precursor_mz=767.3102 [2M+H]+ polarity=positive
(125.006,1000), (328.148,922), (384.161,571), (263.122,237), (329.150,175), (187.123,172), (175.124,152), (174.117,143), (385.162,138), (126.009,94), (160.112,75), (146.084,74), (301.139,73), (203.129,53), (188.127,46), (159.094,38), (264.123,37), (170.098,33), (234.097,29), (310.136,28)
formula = C18H21N7OS
precursor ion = C36H43N14O2S2+
fragments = 384.161 C18H22N7OS+; 146.084 C9H10N2+; 125.006 C6H5OS+
groups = amide; pyrrolidine; thiophene
smiles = Cc1cscc1C(=O)NCC12CCCC1CN(c1ccc3nnnn3n1)C2
instrument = Bruker timsTOF Pro 2
collision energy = 60 eV
ccs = 266.5
